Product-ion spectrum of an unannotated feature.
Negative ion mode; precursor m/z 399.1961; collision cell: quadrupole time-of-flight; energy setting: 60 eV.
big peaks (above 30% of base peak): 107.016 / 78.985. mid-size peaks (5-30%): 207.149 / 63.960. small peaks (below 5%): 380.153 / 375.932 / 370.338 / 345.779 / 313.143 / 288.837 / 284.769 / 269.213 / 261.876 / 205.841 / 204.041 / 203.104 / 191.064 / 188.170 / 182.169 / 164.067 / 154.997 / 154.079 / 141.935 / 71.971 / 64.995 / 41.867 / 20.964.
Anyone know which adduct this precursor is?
[M+HCOO]-
Determine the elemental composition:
C18H30N2O3S
Translate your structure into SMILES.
CC1CCC(NC(=O)NCC2C3CC4CC(C3)CC2C4)CS1(=O)=O
